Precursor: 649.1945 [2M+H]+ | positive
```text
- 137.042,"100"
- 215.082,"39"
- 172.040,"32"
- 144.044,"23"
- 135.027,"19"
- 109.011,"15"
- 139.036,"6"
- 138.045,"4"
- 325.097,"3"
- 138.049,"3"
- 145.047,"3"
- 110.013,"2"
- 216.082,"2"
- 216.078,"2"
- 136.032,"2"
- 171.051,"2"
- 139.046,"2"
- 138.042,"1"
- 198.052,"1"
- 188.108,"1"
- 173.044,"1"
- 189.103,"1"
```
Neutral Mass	324.0932
Formula	C18H16N2O2S
Rdbe	12
Smiles	O=C(NCCSc1ccccc1)c1cc2ccccc2c(=O)[nH]1
Instrument	Bruker timsTOF Pro 2
Collision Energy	60 eV
Ccs	252.5
